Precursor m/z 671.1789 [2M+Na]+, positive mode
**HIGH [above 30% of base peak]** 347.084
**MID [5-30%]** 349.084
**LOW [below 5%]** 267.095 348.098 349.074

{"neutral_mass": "324.0944", "formula": "C15H17FN2O3S", "instrument": "Bruker timsTOF Pro 2", "collision_energy": "40 eV", "ccs": "240.2"}
